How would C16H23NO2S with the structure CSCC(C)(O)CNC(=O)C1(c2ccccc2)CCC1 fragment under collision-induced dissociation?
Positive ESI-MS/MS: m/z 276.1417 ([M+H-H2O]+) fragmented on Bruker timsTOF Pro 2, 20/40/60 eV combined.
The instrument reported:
131.0857 999 C10H11+
103.0551 550 C8H7+
91.0546 517 C7H7+
129.0705 100 C10H9+
228.1394 82 C15H18NO+
116.0626 79 C9H8+
101.0425 61 C5H9S+
115.0554 46 C9H7+
77.0395 46 C6H5+
276.1383 36
